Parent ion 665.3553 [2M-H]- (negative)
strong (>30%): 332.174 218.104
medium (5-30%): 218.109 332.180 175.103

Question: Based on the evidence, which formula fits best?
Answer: C16H23N5O3
Question: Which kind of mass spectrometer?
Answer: Bruker timsTOF Pro 2
Question: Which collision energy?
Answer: stepped 20/40/60 eV
Question: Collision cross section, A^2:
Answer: 262.8
